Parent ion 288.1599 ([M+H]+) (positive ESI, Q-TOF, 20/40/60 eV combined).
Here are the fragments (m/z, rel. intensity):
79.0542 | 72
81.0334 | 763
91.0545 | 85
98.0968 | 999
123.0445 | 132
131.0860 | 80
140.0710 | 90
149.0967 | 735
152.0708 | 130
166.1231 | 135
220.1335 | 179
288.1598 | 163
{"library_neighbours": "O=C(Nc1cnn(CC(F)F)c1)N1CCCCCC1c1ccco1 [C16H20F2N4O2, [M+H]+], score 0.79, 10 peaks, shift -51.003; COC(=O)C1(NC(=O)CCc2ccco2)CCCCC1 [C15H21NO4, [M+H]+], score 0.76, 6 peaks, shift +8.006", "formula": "C17H21NO3", "precursor_ion": "C17H22NO3+", "smiles": "CC1CCN(C(=O)CCc2ccco2)C(c2ccco2)C1", "name": "3-(furan-2-yl)-1-[2-(furan-2-yl)-4-methylpiperidin-1-yl]propan-1-one"}
